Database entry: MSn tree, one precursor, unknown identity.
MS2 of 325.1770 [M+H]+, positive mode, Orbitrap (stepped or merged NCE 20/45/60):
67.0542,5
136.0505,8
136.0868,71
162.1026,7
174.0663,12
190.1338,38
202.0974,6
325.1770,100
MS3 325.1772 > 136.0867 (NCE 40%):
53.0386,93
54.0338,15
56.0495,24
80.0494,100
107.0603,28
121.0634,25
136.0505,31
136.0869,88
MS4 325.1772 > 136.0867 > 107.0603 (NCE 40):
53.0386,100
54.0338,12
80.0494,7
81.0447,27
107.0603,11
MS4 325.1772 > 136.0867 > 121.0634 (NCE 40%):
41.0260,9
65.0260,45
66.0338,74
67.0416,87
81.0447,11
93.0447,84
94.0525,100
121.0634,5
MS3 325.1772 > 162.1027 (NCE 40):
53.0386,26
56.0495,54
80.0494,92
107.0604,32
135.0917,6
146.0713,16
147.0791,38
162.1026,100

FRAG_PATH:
C17H21N6O+ -(C10H11N3O)-> C7H10N3+ -(CH3N)-> C6H7N2+
C17H21N6O+ -(C10H11N3O)-> C7H10N3+ -(CH3)-> C6H7N3+
C17H21N6O+ -(C8H9N3O)-> C9H12N3+
formula	C17H20N6O
smiles	CCc1cc(N2CCC(n3c(=O)[nH]c4cccnc43)CC2)ncn1
